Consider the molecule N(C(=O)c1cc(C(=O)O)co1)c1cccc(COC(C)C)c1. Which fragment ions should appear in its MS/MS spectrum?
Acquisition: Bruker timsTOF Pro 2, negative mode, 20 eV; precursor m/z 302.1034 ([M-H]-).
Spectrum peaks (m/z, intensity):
188.1085 82
230.1191 49 C14H16NO2-
258.1141 100 C15H16NO3-
